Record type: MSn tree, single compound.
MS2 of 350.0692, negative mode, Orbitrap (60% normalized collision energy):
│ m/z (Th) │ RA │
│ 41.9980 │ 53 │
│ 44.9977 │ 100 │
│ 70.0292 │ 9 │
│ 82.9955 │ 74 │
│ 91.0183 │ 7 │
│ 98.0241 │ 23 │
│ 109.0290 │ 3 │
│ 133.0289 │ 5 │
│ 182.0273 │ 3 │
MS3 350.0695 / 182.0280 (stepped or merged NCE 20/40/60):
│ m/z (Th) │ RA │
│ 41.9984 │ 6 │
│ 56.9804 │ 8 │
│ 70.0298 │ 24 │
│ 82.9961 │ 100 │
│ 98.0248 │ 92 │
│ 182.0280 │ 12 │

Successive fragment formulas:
C16H16NO6S-, minus C8H8O4 gives C8H8NO2S-
Which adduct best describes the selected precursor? [M+HCOO]-. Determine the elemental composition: C15H15NO4S. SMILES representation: CC(O)(CNC(=O)c1cccs1)c1ccc2c(c1)OCO2.
